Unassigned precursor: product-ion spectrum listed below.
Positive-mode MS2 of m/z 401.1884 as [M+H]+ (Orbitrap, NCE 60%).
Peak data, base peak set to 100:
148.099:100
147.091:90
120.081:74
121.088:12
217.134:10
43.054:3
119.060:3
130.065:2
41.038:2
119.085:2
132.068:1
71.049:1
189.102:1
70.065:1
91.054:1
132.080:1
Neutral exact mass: 400.1821. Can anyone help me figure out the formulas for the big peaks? 148.099 C9H12N2+; 147.091 C9H11N2+; 120.081 C8H10N+. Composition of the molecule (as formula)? C22H28N2O3S. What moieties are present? amide, aniline nitrogen, sulfonamide, benzene ring. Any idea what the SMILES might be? Cc1cc(C)c(S(=O)(=O)Nc2ccc3c(c2)N(C(=O)C(C)C)CCC3)cc1C.
